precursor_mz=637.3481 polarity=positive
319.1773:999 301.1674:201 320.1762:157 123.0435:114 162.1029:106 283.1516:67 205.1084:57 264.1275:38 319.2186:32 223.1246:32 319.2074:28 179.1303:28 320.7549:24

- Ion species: [2M+H]+
- Proposed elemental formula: C16H22N4O3
- Precursor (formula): C32H45N8O6+
- What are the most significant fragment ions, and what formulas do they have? 319.1773 C16H23N4O3+; 301.1674 C16H21N4O2+; 123.0435 C7H7O2+
- Output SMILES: Cc1cc(C)c(C(=O)NCC2CC(c3nncn3C)CC2O)o1
- Instrument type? Bruker timsTOF Pro 2
- CE: stepped 20/40/60 eV
- CCS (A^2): 241.6
